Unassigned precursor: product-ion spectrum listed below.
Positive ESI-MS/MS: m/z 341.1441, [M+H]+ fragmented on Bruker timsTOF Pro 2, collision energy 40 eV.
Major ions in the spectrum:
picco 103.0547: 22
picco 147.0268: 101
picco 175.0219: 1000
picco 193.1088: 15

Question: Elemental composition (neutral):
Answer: C18H20N4OS
Question: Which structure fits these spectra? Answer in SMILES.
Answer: Cc1ccc2sc(C(=O)N3CCCC(Cn4cncn4)C3)cc2c1
